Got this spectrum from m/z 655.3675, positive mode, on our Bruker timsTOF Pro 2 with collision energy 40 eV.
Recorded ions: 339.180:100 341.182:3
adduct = [2M+Na]+
formula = C17H24N4O2
fragments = 339.180 C17H24N4NaO2+
